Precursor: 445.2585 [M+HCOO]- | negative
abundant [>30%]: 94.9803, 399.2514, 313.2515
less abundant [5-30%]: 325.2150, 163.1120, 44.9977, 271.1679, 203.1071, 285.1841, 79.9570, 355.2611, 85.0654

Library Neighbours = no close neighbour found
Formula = C25H36O4
Precursor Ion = C26H37O6-
Fragments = 399.2514 C25H35O4-, 325.2150 C22H29O2-, 313.2515 C22H33O-, 285.1841 C19H25O2-, 271.1679 C18H23O2-, 203.1071 C13H15O2-, 163.1120 C11H15O-, 44.9977 CHO2-
Np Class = Terpenoids / Triterpenoids / Cucurbitane triterpenoids
Smiles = CC(C(=O)O)C1CCC2(C)C3C(=O)C=C4C(CCC(=O)C4(C)C)C3(C)CCC12C
Reported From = Momordica charantia
Instrument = Orbitrap ID-X
Collision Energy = 60% (normalized)
